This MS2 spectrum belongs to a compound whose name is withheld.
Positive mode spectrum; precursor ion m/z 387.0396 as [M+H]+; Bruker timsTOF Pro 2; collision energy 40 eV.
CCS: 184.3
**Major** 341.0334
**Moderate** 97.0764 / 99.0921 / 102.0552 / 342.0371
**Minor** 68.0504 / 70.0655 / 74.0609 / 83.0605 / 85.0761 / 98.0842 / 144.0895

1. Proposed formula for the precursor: C13H15ClF3N2O4S+
2. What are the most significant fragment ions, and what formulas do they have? 341.0334 C12H13ClF3N2O2S+; 102.0552 C4H8NO2+; 99.0921 C5H11N2+; 97.0764 C5H9N2+; 70.0655 C4H8N+
3. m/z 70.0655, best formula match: C4H8N+
4. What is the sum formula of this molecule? C13H14ClF3N2O4S
5. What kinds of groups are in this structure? carboxylic acid; tertiary amine; sulfonamide; benzene ring; piperazine; trifluoromethyl; aryl chloride
6. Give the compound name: 2-{4-[2-chloro-5-(trifluoromethyl)benzenesulfonyl]piperazin-1-yl}acetic acid
7. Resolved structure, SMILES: c1(Cl)ccc(C(F)(F)F)cc1S(=O)(=O)N1CCN(CC(=O)O)CC1
